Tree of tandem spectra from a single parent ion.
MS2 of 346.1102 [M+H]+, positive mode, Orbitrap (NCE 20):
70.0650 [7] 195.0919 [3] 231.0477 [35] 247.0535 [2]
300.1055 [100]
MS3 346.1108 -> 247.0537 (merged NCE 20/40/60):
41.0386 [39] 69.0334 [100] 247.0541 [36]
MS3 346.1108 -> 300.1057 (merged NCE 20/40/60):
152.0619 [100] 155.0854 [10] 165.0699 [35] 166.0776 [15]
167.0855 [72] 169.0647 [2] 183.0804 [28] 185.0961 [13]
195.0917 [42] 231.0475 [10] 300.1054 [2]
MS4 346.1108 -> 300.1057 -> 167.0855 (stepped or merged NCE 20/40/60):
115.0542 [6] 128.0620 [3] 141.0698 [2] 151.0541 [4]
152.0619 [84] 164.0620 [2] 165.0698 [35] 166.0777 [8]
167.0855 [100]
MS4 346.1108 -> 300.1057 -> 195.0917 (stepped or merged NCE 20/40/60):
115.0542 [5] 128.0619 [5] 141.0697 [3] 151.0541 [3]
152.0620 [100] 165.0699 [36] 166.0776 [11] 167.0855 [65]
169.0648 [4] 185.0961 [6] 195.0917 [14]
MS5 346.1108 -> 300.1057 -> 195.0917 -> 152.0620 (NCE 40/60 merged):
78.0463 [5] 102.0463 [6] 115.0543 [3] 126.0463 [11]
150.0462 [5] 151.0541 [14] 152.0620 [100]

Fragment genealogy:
C18H20NO4S+ -(CH2O2)-> C17H18NO2S+ -(C4H7NO2S)-> C13H11+
Formula	C18H19NO4S
Smiles	Cc1ccc(-c2ccc(S(=O)(=O)N3CCCC3C(=O)O)cc2)cc1
